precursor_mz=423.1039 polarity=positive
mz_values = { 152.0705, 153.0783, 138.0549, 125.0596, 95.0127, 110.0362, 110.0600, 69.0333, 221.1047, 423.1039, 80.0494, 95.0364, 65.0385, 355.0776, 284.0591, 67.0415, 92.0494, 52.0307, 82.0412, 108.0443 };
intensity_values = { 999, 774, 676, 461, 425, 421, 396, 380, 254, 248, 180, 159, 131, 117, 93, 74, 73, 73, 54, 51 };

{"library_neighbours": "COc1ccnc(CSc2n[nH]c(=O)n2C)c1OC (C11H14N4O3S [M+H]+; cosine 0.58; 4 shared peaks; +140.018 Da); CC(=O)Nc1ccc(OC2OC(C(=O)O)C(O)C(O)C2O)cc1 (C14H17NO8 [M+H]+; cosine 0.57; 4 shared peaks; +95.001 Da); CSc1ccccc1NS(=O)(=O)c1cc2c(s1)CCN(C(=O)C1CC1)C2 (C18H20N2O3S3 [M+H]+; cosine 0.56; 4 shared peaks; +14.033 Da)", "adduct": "[M+H]+", "candidate_formulas": "C18H24ClFO6S (0.0 ppm), C16H18ClF3N4O4 (-0.6 ppm), C19H22N2O5S2 (-0.9 ppm); 131 CHNOPSFCl formulas within 5 ppm", "formula": "C19H22N2O5S2", "smiles": "COc1ccc(NS(=O)(=O)c2cc3c(s2)CCN(C(=O)C2CC2)C3)cc1OC", "name": "5-CYCLOPROPANECARBONYL-N-(3,4-DIMETHOXYPHENYL)-4H,5H,6H,7H-THIENO[3,2-C]PYRIDINE-2-SULFONAMIDE", "instrument": "Orbitrap ID-X, MSn scans merged into one pseudo-MS2", "collision_energy": "NCE 20/30/40/60 merged"}
